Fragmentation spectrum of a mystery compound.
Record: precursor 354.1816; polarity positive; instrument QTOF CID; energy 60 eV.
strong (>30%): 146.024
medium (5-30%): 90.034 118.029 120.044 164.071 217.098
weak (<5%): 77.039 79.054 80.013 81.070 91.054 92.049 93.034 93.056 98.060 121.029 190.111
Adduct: [M+H]+
Formula: C20H23N3O3
Smiles: C1CCCCc2c(C(=O)Nc3ccc(C(=O)N4CCCC4)cc3)noc21
